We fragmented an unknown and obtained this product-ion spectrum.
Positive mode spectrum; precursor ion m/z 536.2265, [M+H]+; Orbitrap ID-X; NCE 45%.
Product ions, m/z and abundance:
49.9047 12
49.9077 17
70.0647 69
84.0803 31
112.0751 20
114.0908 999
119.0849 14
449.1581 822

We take [M+H]+, so the intact neutral weighs 536.2265 - 1.0073 = 535.2192 Da.
Considering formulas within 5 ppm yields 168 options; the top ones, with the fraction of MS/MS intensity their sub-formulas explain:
C25H33F4NO7 -0.2 ppm, 98%
C23H30FN7O7 +0.3 ppm, 98%
C29H28F3N5O2 -0.5 ppm, 98%
Peak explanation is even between C29H28F3N5O2 and C25H33F4NO7. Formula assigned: C29H28F3N5O2 (-0.5 ppm, RDBE 17).
Main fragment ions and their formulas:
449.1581 C25H20F3N4O+, loss of morpholine (C4H9NO)
114.0908 C6H12NO+, loss of C23H17F3N4O
84.0803 C5H10N+, loss of C24H19F3N4O2
70.0647 C4H8N+, loss of C25H21F3N4O2
Everything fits AMG-47a, C29H28F3N5O2, SMILES Cc1ccc(C(=O)Nc2cccc(C(F)(F)F)c2)cc1-c1ccc2nc(NCCN3CCOCC3)ncc2c1.
